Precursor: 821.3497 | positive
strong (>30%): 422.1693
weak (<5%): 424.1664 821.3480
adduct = [2M+Na]+
formula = C21H25N3O5
instrument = Bruker timsTOF Pro 2
collision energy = 20 eV
ccs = 269.8
